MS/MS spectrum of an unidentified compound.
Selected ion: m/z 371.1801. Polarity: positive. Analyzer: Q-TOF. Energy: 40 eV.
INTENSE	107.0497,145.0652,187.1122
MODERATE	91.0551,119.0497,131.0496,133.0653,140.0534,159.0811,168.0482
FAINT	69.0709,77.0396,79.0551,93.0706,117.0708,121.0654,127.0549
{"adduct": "[M+H]+", "precursor_ion": "C21H27N2O2S+", "formula": "C21H26N2O2S", "rdbe": "10", "groups": "amide, benzene ring, thiazole", "smiles": "Cc1nc(CCCC(=O)NC2CC3(CCCC3)Oc3ccccc32)cs1"}
